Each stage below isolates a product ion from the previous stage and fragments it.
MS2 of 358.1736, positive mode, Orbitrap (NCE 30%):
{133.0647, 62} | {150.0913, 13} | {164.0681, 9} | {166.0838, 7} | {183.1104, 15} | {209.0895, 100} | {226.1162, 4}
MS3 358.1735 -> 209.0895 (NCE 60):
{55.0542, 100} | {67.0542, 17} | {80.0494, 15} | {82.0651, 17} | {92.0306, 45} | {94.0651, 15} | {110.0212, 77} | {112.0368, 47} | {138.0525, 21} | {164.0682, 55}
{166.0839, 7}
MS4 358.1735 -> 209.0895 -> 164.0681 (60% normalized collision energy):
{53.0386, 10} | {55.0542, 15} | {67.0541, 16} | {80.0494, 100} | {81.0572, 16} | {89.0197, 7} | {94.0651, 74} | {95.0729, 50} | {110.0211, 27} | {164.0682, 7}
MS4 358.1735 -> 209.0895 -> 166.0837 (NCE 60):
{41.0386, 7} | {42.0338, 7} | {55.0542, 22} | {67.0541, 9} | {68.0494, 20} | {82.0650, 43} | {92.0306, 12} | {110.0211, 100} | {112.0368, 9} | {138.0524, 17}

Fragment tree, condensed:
C17H23F3N3O2+ -(C9H11NO)-> C8H12F3N2O+ -(CH3NO)-> C7H9F3N+
C17H23F3N3O2+ -(C9H11NO)-> C8H12F3N2O+ -(CHNO)-> C7H11F3N+
- In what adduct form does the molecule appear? [M+H]+
- Neutral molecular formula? C17H22F3N3O2
- Suggested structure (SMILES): FC(F)(F)CN1CCC(CNC(=O)NC2c3ccccc3CC2O)C1
